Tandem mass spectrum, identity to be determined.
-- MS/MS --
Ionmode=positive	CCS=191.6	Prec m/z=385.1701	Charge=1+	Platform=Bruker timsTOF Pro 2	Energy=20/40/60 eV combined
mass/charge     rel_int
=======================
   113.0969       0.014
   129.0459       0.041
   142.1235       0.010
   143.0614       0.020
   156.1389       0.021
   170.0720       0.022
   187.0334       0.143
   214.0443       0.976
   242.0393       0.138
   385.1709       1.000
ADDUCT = [M+H]+
FORMULA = C20H24N4O2S
GROUPS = amide, benzene ring, imidazole, thiazole
SMILES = CN(CCC1CCOCC1)C(=O)Cn1c(-c2cscn2)nc2ccccc21
NAME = N-methyl-N-[2-(oxan-4-yl)ethyl]-2-[2-(1,3-thiazol-4-yl)-1H-1,3-benzodiazol-1-yl]acetamide
